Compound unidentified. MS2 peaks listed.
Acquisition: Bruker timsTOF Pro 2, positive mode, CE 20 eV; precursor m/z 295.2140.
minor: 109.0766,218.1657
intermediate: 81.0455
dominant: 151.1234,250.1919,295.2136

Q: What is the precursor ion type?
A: [M+H]+
Q: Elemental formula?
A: C15H26N4O2
Q: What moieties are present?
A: amide, methoxy, tertiary amine, pyrrolidine, pyrazole
Q: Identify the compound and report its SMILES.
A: CCC(CC)n1ccc(CN2CC(OC)CC2C(N)=O)n1
